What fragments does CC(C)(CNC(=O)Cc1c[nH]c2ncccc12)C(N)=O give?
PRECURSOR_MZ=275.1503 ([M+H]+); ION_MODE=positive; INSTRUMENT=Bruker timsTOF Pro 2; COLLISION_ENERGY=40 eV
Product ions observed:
MAJOR, > 30 %: 131.061 [C8H7N2+]
MODERATE, 5–30 %: 188.083 [C10H10N3O+]	159.056 [C9H7N2O+]
MINOR, ≤ 5 %: 104.050	100.076 [C5H10NO+]	72.080 [C4H10N+]
CCS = 171.0
